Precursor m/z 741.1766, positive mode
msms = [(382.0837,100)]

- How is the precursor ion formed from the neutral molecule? [2M+Na]+
- Chemical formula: C17H17N3O4S
- Which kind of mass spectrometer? Bruker timsTOF Pro 2
- Energy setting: 20 eV
- CCS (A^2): 263.3
